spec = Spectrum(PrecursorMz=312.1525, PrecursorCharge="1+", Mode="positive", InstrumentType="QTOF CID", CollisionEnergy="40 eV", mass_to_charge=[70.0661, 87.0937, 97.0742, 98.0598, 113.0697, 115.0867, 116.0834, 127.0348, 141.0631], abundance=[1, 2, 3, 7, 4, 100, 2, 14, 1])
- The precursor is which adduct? [M+H]+
- Major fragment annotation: 127.0348 C7H5F2+; 115.0867 C5H11N2O+; 98.0598 C5H8NO+
- Determine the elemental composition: C15H19F2N3O2
- Identify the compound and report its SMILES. CC(Cc1c(F)cccc1F)NC(=O)NC1CCN(C)C1=O
